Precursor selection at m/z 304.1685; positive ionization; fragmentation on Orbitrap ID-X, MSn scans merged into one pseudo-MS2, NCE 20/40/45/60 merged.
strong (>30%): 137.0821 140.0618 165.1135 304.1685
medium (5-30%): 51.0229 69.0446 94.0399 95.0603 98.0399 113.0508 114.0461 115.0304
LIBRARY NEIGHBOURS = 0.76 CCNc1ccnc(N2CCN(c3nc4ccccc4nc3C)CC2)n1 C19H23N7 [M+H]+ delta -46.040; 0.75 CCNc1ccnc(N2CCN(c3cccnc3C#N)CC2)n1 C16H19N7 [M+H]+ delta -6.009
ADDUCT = [M+H]+
FORMULA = C14H18FN7
PRECURSOR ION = C14H19FN7+
SMILES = CCNc1ccnc(N2CCN(c3ncc(F)cn3)CC2)n1
